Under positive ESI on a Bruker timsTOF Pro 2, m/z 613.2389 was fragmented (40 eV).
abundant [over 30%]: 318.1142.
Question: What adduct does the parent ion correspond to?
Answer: [2M+Na]+
Question: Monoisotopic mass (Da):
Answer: 295.1242
Question: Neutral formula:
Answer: C15H21NO3S
